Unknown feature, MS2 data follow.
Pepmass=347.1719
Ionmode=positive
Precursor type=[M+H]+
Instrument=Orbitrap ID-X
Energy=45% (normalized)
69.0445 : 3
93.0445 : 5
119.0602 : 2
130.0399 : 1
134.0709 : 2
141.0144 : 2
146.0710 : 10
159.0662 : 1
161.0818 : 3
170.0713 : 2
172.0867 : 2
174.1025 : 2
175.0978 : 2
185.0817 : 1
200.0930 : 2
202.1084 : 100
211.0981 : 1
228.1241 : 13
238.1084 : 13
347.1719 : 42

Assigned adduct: [M+H]+. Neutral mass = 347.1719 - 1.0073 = 346.1646 Da.
Q: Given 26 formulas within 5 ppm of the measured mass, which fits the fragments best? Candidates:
C14H23FN4O5 -1.8 ppm, 26%
C18H18N8 -2.4 ppm, 98%
C11H23N8O3P +4.5 ppm, 34%
Since C18H18N8 explains more fragment intensity than any rival, it was chosen (-2.4 ppm, RDBE 14).
Main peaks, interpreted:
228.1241 C12H14N5+, loss of C6H5N3
202.1084 C10H12N5+, loss of C8H7N3
146.0710 C8H8N3+, loss of C10H11N5
93.0445 C5H5N2+, loss of C13H14N6
Fragment-to-structure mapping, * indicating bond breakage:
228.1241 *CCN(CC*)c1cc(-n2cccn2)nc(C)n1
93.0445 *c1cc(*)nc(C)n1
These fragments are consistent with 3-{4-[2-methyl-6-(1H-pyrazol-1-yl)pyrimidin-4-yl]piperazin-1-yl}pyridine-4-carbonitrile, C18H18N8 (Cc1nc(N2CCN(c3cnccc3C#N)CC2)cc(-n2cccn2)n1).
